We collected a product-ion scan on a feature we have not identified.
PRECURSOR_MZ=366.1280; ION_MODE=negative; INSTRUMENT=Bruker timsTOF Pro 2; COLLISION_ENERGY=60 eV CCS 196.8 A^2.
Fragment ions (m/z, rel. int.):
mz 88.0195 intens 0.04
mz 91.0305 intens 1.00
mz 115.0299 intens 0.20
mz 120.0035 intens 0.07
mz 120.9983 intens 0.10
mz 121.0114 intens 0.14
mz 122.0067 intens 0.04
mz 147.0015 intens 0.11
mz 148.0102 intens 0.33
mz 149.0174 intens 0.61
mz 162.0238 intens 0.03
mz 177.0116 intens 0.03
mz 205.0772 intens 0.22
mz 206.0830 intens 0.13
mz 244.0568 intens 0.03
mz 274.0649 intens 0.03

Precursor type [M-H]-; M(neutral) = 366.1280 + 1.0073 = 367.1353 Da.
Neutral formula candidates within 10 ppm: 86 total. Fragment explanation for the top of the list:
C20H21N3O2S -0.5 ppm, 99%
C10H19F2N9O2S +0.6 ppm, 99%
C11H23FN7O2PS -0.8 ppm, 100%
Result: C20H21N3O2S (-0.5 ppm, RDBE 12). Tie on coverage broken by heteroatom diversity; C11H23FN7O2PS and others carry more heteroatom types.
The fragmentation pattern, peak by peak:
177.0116 C8H5N2OS-, loss of C12H15NO
149.0174 C7H5N2S-, loss of C13H15NO2
148.0102 C7H4N2S-, loss of C13H16NO2
147.0015 C7H3N2S-, loss of C13H17NO2
88.0195 C6H2N-, loss of C14H18N2O2S
Identified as O=C(c1ccc(-c2cc[nH]n2)s1)N(Cc1ccccc1)CC1(CO)CC1 (molecular formula C20H21N3O2S).
